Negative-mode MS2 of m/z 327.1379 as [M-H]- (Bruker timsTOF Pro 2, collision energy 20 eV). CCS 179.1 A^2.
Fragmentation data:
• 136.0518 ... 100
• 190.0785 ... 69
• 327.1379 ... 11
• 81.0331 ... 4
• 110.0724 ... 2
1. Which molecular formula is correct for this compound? C16H17FN6O
2. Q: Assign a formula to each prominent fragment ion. 190.0785 C10H9FN3-, 136.0518 C6H6N3O-
3. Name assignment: 3-(3,5-dimethyl-1H-pyrazol-4-yl)-1-{1-[(4-fluorophenyl)methyl]-1H-pyrazol-5-yl}urea
4. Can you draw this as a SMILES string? c1(C)[nH]nc(C)c1NC(=O)Nc1ccnn1Cc1ccc(F)cc1
